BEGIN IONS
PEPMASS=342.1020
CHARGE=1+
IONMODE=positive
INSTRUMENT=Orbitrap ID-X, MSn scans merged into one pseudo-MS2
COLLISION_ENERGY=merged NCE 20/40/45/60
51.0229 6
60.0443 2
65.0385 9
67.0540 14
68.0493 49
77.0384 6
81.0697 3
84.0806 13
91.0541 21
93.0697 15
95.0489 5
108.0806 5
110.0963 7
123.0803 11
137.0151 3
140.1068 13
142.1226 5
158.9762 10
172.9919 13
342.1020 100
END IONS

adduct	[M+H]+
candidate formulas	C17H21Cl2NO2 (-0.6 ppm), C8H16F5N5O2S (+0.7 ppm), C12H18ClF2N3O4 (-2.0 ppm), C13H22ClFNO4P (-3.5 ppm), C13H13F6N3O (-4.6 ppm); 39 CHNOPSFCl formulas within 5 ppm
formula	C17H21Cl2NO2
fragments	93.0697 C7H9+, 91.0541 C7H7+, 84.0806 C5H10N+, 68.0493 C4H6N+, 67.0540 C5H7+
diagnostic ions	91.0541 = benzyl/tropylium, 84.0806 = tetrahydropyridinium (piperidine type)
smiles	COC1CC2CCC(C1)N2C(=O)CCc1ccc(Cl)c(Cl)c1
